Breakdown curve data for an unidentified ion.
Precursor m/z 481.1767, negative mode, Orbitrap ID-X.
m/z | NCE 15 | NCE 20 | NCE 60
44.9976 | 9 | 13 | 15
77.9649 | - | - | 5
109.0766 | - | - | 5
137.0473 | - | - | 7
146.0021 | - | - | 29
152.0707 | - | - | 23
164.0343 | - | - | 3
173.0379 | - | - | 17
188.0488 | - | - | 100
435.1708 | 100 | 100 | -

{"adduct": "[M+HCOO]-", "fragments": "435.1708 C20H27N4O5S-", "formula": "C20H28N4O5S", "smiles": "COc1cc(NC(=O)C2CCN(S(=O)(=O)c3cn(C(C)C)cn3)CC2)cc(OC)c1", "name": "N-(3,5-DIMETHOXYPHENYL)-1-{[1-(PROPAN-2-YL)-1H-IMIDAZOL-4-YL]SULFONYL}PIPERIDINE-4-CARBOXAMIDE"}
